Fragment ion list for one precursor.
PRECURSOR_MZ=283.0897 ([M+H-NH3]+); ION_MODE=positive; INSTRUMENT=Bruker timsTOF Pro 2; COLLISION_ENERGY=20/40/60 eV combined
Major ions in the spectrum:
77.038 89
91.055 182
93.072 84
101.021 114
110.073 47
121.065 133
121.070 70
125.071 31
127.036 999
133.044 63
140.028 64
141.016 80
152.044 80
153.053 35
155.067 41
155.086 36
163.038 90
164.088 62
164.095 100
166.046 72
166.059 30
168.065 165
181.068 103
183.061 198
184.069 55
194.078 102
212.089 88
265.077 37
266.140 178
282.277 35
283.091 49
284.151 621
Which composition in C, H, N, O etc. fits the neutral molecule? C13H15F2N3O3. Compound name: rac-(2-{[(2R,3S)-2-(3,4-difluorophenyl)oxolan-3-yl]amino}acetyl)urea. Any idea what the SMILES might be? Fc1cc(C2OCCC2NCC(=O)NC(N)=O)ccc1F.
